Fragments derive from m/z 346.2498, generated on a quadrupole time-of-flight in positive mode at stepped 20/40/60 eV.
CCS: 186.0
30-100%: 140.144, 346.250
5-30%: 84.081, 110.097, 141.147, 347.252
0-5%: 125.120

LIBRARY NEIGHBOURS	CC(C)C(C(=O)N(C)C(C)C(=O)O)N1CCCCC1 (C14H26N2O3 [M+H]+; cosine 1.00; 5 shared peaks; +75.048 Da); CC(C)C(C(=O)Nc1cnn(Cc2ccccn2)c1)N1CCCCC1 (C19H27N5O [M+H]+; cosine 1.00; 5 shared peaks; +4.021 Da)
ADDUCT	[M+H]+
NEUTRAL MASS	345.2416
FORMULA	C20H31N3O2
FRAGMENTS	140.144 C9H18N+; 125.120 C8H15N+; 110.097 C7H12N+; 84.081 C5H10N+
SMILES	CC(C)C(C(=O)NCc1cccc(C(=O)N(C)C)c1)N1CCCCC1
